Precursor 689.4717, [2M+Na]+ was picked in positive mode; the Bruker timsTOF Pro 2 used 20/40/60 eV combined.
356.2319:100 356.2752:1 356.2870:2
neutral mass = 333.2416
formula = C19H31N3O2
rdbe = 6
